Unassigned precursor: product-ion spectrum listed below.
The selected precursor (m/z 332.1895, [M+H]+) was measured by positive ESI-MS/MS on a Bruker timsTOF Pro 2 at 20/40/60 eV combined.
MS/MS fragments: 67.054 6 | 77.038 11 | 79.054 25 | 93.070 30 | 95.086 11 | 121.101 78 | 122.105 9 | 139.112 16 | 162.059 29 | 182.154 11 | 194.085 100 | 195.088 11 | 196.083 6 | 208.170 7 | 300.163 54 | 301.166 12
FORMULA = C16H29NO4S
SMILES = COCCN(C(=O)CCC1CCCCC1)C1CCS(=O)(=O)C1
